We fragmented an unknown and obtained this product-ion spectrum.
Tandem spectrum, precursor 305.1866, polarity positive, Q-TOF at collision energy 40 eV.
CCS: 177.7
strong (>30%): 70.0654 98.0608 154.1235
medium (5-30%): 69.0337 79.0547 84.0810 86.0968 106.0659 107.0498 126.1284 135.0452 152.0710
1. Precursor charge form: [M+H]+
2. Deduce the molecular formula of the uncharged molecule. C17H24N2O3
3. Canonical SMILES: c1cccc(C(NC(=O)C2CCN(CC(C)C)C2)C(=O)O)c1
4. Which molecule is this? (2S)-2-{[1-(2-methylpropyl)pyrrolidin-3-yl]formamido}-2-phenylacetic acid
